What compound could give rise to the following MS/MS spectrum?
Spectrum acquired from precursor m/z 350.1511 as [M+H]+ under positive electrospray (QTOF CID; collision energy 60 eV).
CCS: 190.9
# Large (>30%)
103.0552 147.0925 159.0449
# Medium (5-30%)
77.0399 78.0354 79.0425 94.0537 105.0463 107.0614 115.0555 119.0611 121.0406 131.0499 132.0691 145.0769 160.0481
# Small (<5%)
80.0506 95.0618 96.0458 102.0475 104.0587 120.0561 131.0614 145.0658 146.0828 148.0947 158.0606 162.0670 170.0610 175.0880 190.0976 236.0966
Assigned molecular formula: C20H19N3O3. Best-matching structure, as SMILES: C(=O)(NC1CCCN(c2cccnc2)C1=O)c1oc2ccccc2c1C. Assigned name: 3-methyl-N-[2-oxo-1-(pyridin-3-yl)piperidin-3-yl]-1-benzofuran-2-carboxamide.
